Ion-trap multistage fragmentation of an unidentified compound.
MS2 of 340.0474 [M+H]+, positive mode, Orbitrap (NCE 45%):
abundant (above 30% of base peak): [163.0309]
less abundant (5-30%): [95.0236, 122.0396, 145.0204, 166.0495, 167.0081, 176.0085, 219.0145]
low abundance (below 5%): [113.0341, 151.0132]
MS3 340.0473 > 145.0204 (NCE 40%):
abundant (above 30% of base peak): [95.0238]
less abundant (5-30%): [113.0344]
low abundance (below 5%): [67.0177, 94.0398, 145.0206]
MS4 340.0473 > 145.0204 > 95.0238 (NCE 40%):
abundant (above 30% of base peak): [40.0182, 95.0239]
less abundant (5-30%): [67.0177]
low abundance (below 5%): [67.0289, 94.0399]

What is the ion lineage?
C13H9F3N5OS+ -(C8H6FN3S)-> C5H3F2N2O+ -(CF2)-> C4H3N2O+
Formula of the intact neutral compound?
C13H8F3N5OS
Structural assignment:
O=C(Nc1nc(-c2ccc(F)cc2)ns1)c1ccn(C(F)F)n1
